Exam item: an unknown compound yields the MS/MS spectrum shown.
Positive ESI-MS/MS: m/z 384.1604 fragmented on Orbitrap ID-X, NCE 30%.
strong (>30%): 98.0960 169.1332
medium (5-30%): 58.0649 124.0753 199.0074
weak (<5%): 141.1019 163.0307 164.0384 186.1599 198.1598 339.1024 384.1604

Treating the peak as [M+H]+ leaves a neutral of 384.1604 - 1.0073 = 383.1531 Da.
Of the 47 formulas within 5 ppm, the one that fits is C19H27Cl2N3O (0.0 ppm, RDBE 7).
Explained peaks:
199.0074 C10H9Cl2+, loss of C9H19N3O
169.1332 C9H17N2O+, loss of C10H11Cl2N
124.0753 C7H10NO+, loss of C12H18Cl2N2
98.0960 C6H12N+, loss of C13H16Cl2N2O
58.0649 C3H8N+, loss of C16H20Cl2N2O; dimethyliminium
Matched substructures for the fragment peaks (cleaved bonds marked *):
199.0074 *CC1CC1c1ccc(Cl)cc1Cl
169.1332 *C(=O)N1CCC(CN(C)C)CC1
124.0753 *CC1CCN(C(*)=O)CC1
58.0649 *CN(C)C
ID: CN(C)CC1CCN(C(=O)NCC2CC2c2ccc(Cl)cc2Cl)CC1  FORMULA: C19H27Cl2N3O
